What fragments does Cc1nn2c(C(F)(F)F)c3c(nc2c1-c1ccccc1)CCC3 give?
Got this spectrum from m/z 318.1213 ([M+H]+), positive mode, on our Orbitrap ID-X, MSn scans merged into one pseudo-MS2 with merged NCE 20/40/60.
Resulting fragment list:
Abundant:
277.0947	303.0977	318.1211
Less abundant:
130.0649	142.0524	275.0790	276.0869	302.0899
Low abundance:
77.0385	95.0490	103.0541	206.0837	234.1025	248.1179	257.0884	282.0838
